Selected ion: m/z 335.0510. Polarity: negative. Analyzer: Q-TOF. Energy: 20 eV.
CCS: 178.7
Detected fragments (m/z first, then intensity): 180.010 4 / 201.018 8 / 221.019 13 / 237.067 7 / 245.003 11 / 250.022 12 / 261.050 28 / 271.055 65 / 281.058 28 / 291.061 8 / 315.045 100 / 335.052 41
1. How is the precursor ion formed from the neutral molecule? [M-H]-
2. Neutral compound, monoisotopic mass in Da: 336.0580
3. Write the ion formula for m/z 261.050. C13H10FN2OS-
4. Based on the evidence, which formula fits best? C15H13FN2O4S
5. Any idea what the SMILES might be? O=C(O)c1ccc(F)c(NC(=O)c2cnc(C3CCCO3)s2)c1
